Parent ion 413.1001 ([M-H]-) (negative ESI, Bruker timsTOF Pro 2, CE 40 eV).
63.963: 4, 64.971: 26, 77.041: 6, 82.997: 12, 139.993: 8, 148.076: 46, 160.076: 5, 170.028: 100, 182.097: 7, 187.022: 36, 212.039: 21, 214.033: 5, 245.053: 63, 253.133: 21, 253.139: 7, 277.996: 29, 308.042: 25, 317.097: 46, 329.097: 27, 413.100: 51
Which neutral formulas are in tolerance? C17H19FN2O9 (-0.2 ppm), C21H22N2O3S2 (+0.5 ppm), C24H18F4S (+2.0 ppm); 235 CHNOPSFCl formulas within 10 ppm
State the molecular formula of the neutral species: C21H22N2O3S2
Structure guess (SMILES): CCN(Cc1cccs1)C(=O)c1cccc(S(=O)(=O)NCc2ccccc2)c1
